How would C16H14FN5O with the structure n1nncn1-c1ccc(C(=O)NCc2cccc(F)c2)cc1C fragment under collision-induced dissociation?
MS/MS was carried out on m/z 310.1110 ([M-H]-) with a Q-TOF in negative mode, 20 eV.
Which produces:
peak_mz|I(rel)
122.0405|6.5
130.0530|5.4
131.0611|82.2
150.0365|5.1
255.0937|13.4
282.1048|100.0
310.1116|33.4
CCS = 177.7
